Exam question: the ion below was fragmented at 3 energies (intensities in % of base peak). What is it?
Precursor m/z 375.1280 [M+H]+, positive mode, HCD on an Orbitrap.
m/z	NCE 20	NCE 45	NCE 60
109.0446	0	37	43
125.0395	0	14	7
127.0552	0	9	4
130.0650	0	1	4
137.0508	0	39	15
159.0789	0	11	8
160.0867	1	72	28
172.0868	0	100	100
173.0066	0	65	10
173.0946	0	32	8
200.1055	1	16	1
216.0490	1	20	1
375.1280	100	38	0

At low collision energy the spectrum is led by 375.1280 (C18H20FN4O2S+); at high energy, 172.0868 (C10H10N3+) takes over.
List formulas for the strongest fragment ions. 216.0490 C9H11FNO2S+, 200.1055 C11H12N4+, 173.0946 C10H11N3+, 173.0066 C7H6FO2S+, 172.0868 C10H10N3+, 160.0867 C9H10N3+, 159.0789 C9H9N3+, 109.0446 C7H6F+
What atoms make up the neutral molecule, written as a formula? C18H19FN4O2S
Structure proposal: C(CNS(=O)(=O)c1ccc(F)cc1C)n1nc(-c2cccnc2)cc1C
